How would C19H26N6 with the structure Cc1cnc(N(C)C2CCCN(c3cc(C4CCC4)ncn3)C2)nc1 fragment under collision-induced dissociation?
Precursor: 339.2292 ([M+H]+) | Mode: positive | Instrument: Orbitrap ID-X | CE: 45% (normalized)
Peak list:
strong (>30%): 188.1180 [C11H14N3+] 216.1494 [C13H18N3+]
medium (5-30%): 162.1024 [C9H12N3+] 134.0711 [C7H8N3+] 311.1976 [C17H23N6+] 339.2285 [C19H27N6+]
weak (<5%): 124.0867 [C6H10N3+] 190.1336 [C11H16N3+]
